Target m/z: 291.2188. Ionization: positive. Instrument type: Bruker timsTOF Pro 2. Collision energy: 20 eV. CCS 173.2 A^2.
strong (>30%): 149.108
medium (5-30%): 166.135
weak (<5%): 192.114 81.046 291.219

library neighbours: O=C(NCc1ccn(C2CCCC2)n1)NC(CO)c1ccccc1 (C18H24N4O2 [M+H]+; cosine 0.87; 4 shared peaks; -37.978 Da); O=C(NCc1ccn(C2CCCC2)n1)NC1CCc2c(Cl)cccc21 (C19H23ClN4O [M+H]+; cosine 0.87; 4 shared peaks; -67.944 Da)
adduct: [M+H]+
candidate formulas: C13H27FN4O2 (-1.0 ppm), C16H26N4O (+3.0 ppm), C16H34S2 (+4.6 ppm), C13H30N4OS (-8.6 ppm); 8 CHNOPSFCl formulas within 10 ppm
formula: C16H26N4O
fragments: 192.114 C10H14N3O+, 166.135 C9H16N3+, 149.108 C9H13N2+, 81.046 C4H5N2+
groups: urea; pyrazole
smiles: C=CCC(CC)NC(=O)NCc1ccn(C2CCCC2)n1
